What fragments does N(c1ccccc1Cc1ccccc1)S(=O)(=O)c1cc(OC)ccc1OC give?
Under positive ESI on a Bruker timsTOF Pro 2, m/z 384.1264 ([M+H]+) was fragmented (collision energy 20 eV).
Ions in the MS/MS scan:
183.105;100
182.097;18
246.059;14
384.127;8
198.092;6
137.061;4
138.068;3
201.022;3
91.055;3
